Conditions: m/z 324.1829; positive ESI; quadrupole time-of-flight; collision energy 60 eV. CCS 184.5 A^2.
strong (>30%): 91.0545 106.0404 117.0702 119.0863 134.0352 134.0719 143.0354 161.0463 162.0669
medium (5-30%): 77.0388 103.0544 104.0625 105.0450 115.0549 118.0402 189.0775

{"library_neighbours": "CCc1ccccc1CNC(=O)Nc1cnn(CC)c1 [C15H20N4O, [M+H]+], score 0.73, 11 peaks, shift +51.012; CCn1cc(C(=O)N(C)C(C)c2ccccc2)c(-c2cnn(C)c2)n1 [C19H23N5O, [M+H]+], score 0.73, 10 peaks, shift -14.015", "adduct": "[M+H]+", "neutral_mass": "323.1746", "candidate_formulas": "C17H26ClN3O (-2.5 ppm), C18H21N5O (+3.1 ppm), C16H31Cl2NO (-8.2 ppm); 21 CHNOPSFCl formulas within 10 ppm", "formula": "C18H21N5O", "precursor_ion": "C18H22N5O+", "fragments": "161.0463 C7H5N4O+; 134.0352 C6H4N3O+; 117.0702 C9H9+; 106.0404 C5H4N3+; 91.0545 C7H7+", "smiles": "CCn1cc(-c2n[nH]cc2C(=O)NCCc2cccc(C)c2)cn1"}
